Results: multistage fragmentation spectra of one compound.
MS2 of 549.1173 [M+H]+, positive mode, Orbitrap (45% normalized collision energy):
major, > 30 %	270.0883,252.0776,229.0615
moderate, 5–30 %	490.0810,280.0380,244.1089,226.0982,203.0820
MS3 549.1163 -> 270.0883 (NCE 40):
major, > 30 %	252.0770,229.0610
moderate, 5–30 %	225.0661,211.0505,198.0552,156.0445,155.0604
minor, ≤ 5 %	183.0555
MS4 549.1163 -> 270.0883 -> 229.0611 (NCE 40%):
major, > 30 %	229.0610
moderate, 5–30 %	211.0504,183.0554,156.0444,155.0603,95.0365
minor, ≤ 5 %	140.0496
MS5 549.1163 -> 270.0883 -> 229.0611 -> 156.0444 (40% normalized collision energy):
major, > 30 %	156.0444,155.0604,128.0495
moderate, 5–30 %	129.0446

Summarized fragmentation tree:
C23H17F8N4O3+ -(C9H5F8N)-> C14H12N3O3+ -(C2H3N)-> C12H9N2O3+
Question: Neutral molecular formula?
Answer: C23H16F8N4O3
Question: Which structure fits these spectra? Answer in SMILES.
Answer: CNC(=O)c1cc(Oc2ccc(NC(=O)Nc3cc(C(F)(C(F)(F)F)C(F)(F)F)ccc3F)cc2)ccn1
Question: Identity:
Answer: APS6-45
